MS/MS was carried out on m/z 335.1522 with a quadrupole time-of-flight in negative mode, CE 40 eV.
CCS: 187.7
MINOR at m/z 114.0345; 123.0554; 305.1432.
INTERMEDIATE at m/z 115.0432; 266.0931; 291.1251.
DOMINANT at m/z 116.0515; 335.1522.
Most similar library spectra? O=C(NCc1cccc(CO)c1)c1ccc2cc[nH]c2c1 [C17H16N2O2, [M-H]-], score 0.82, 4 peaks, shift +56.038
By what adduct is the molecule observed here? [M-H]-
Which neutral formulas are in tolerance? C17H25N2O3P (-2.4 ppm), C19H20N4O2 (+2.5 ppm), C11H21F5N4O2 (+3.0 ppm); 43 CHNOPSFCl formulas within 10 ppm
Neutral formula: C19H20N4O2
Fragment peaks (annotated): 291.1251 C17H15N4O-; 116.0515 C8H6N-; 115.0432 C8H5N-
Putative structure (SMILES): O=C(NCc1cccc(N2CCOCC2)n1)c1ccc2cc[nH]c2c1
